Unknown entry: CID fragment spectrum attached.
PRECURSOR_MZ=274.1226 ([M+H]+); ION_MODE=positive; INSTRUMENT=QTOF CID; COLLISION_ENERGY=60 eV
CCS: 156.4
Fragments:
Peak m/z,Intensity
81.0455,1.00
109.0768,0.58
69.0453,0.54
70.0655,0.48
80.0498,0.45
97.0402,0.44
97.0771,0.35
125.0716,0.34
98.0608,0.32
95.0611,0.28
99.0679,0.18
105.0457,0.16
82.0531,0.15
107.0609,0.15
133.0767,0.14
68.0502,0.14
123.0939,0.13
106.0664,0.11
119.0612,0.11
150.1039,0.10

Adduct [M+H]+ -> M = 274.1226 - 1.0073 = 273.1153 Da
Formula: C11H19N3O3S, +2.2 ppm, RDBE 4 (one of 24 candidates at 10 ppm).
Top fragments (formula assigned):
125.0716 C6H9N2O+, loss of C5H11NO2S
109.0768 C6H9N2+, loss of C5H11NO3S
98.0608 C5H8NO+, loss of C6H12N2O2S
97.0771 C5H9N2+, loss of C6H11NO3S
97.0402 C4H5N2O+, loss of C7H15NO2S
81.0455 C4H5N2+, loss of C7H15NO3S
80.0498 C5H6N+, loss of C6H14N2O3S
70.0655 C4H8N+, loss of C7H12N2O3S
69.0453 C3H5N2+, loss of C8H15NO3S
Q: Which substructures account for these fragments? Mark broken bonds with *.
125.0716 *OC(*)c1cnn(CC)c1
109.0768 *C(*)c1cnn(CC)c1
98.0608 *NC1CCCOC1*
97.0771 *c1cnn(CC)c1
Note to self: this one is CCn1cc(C2OCCCC2NS(C)(=O)=O)cn1, C11H19N3O3S.
